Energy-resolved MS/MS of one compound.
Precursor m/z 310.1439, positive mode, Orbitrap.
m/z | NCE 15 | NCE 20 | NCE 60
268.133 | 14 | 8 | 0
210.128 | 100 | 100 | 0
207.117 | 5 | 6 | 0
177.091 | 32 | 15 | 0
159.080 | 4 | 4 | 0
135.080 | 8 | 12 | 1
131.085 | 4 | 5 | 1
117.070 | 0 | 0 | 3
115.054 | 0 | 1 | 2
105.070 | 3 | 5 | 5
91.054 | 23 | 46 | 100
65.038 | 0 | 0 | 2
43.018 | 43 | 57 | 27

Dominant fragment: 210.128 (C15H16N+) at low energy, 91.054 (C7H7+) at high energy.
Which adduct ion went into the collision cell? [M+H]+. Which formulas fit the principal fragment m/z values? 268.133 C17H18NO2+; 210.128 C15H16N+; 177.091 C11H13O2+; 135.080 C9H11O+; 91.054 C7H7+; 43.018 C2H3O+. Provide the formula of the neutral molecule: C19H19NO3. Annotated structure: c1cccc(CN2C(=O)C(OC(C)=O)C2c2ccc(C)cc2)c1.
